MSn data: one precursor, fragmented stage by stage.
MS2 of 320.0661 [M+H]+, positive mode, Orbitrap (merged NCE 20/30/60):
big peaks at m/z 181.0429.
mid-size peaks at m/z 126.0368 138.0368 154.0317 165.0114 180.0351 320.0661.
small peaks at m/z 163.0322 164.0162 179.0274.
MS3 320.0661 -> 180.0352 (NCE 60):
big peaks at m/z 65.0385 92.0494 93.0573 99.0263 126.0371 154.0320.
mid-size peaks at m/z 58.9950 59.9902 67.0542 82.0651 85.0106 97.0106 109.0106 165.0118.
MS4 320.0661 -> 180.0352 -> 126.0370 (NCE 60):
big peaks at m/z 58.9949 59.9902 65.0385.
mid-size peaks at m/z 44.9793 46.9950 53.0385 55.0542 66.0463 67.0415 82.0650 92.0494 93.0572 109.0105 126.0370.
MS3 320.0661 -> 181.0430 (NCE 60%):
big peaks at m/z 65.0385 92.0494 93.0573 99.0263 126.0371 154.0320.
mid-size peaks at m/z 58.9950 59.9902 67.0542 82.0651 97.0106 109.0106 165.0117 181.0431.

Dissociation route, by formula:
C15H12F2N3OS+ -(C7H4F2N)-> C8H8N2OS+
C15H12F2N3OS+ -(C7H3F2N)-> C8H9N2OS+
Top-ranked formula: C15H11F2N3OS
Known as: 3-[(2,6-difluorobenzylidene)amino]-5,6-dimethylthieno[2,3-d]pyrimidin-4(3H)-one
2D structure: Cc1sc2ncn(N=Cc3c(F)cccc3F)c(=O)c2c1C
